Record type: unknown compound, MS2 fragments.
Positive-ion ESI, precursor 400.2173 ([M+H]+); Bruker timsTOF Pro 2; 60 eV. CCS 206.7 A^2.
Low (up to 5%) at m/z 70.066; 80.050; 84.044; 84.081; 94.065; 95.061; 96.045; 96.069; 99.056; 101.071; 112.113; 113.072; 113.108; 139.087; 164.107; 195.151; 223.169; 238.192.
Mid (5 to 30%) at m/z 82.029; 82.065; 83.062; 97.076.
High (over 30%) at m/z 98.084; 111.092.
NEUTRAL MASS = 399.2093
PRECURSOR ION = C21H30N5OS+
FORMULA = C21H29N5OS
SMILES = O=C(CN1CCN(Cc2nnc(-c3ccccc3)s2)CC1)NC1CCCCC1
